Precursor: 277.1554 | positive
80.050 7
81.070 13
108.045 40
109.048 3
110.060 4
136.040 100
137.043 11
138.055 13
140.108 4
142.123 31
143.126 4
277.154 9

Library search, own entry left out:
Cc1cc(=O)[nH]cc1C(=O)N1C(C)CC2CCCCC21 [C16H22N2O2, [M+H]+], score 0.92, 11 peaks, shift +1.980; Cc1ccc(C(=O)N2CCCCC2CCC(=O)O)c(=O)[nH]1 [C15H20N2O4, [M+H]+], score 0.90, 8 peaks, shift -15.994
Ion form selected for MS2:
[M+H]+
Candidate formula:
C15H20N2O3
Which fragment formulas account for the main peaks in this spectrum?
142.123 C8H16NO+; 136.040 C7H6NO2+; 108.045 C6H6NO+
Which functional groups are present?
amide; pyridine; morpholine
Structure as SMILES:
Cc1cc(=O)[nH]cc1C(=O)N1CCOC2(CCCC2)C1
Instrument:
Bruker timsTOF Pro 2
Energy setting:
40 eV
CCS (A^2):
169.7
